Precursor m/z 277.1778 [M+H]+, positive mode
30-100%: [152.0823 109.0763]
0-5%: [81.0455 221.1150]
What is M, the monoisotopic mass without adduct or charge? 276.1699. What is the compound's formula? C13H20N6O. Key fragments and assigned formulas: 152.0823 C7H10N3O+; 109.0763 C6H9N2+; 81.0455 C4H5N2+. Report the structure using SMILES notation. CC(C)(C)n1cnc(C(=O)NCCCc2ncc[nH]2)n1. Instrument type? Bruker timsTOF Pro 2. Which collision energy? 40 eV. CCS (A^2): 172.7.
